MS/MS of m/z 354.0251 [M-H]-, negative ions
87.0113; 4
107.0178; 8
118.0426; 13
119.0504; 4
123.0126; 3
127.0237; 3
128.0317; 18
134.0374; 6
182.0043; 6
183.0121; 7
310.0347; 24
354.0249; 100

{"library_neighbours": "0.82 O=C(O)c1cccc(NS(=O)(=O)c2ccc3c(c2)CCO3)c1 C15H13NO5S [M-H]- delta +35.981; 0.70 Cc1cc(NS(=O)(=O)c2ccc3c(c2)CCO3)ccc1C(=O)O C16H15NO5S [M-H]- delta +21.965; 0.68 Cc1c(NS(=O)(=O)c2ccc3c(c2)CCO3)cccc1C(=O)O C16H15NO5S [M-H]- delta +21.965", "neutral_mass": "355.0326", "formula": "C15H11F2NO5S", "fragments": "310.0347 C14H10F2NO3S-, 183.0121 C8H7O3S-, 128.0317 C6H4F2N-, 119.0504 C8H7O-, 118.0426 C8H6O-", "rdbe": "10", "name": "5-(2,3-dihydro-1-benzofuran-5-sulfonamido)-2,4-difluorobenzoic acid", "smiles": "O=C(O)c1cc(NS(=O)(=O)c2ccc3c(c2)CCO3)c(F)cc1F", "instrument": "Bruker timsTOF Pro 2", "collision_energy": "20/40/60 eV combined", "ccs": "174.7"}
